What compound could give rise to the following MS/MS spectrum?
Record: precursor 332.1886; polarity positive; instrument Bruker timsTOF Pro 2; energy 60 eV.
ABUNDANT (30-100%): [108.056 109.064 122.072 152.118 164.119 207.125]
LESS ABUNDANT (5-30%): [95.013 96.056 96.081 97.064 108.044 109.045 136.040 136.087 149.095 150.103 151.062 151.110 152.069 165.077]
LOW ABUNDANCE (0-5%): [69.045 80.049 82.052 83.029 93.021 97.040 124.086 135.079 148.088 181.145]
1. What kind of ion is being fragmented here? [M+H]+
2. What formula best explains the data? C17H22FN5O
3. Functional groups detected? urea, benzene ring, aryl fluoride
4. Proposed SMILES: c1cc(F)ccc1CNC(=O)NCCc1nnc2n1CCCCC2
